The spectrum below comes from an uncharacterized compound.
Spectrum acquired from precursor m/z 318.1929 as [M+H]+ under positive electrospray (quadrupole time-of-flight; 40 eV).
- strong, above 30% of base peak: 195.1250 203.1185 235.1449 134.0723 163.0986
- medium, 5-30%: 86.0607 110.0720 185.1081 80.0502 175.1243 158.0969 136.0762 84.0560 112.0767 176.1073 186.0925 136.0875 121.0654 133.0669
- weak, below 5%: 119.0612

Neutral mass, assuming [M+H]+: 318.1929 - 1.0073 = 317.1856 Da.
15 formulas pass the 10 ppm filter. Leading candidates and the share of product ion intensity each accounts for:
C16H23N5O2 +1.4 ppm, 100%
C11H24ClN9 +4.1 ppm, 72%
C15H27NO6 +5.6 ppm, 75%
No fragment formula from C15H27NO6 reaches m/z 185.1081, yet C16H23N5O2 explains it as C12H13N2+.
Note: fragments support C16H23N5O2 best. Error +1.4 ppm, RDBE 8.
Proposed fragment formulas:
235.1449 C13H19N2O2+, loss of C3H5N3
203.1185 C12H15N2O+, loss of C4H9N3O
195.1250 C9H15N4O+, loss of C7H9NO
185.1081 C12H13N2+, loss of C4H11N3O2
163.0986 C8H11N4+, loss of C8H13NO2
134.0723 C7H8N3+, loss of C9H16N2O2
110.0720 C5H8N3+, loss of C11H16N2O2
86.0607 C4H8NO+, loss of C12H16N4O
80.0502 C5H6N+, loss of C11H18N4O2
Fragment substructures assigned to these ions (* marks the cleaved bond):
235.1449 *C1CC(OC)CN1Cc1noc2c1CCCC2
203.1185 *C1CC(*)N(Cc2noc3c2CCCC3)C1
195.1250 *CN1CC(OC)CC1c1nc(C)n[nH]1
163.0986 *CN1CC(*)CC1c1nc(C)n[nH]1
Identified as COC1CC(c2nc(C)n[nH]2)N(Cc2noc3c2CCCC3)C1 (molecular formula C16H23N5O2).
